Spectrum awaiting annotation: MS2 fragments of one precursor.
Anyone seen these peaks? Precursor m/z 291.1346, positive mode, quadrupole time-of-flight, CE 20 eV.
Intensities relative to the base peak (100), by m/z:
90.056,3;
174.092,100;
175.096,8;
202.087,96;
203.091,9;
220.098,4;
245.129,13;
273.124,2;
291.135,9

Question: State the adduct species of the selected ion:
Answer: [M+H]+
Question: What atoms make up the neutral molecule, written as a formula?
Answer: C15H18N2O4
Question: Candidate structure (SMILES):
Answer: CC(NC(=O)Cc1ccc(N2CCCC2=O)cc1)C(=O)O
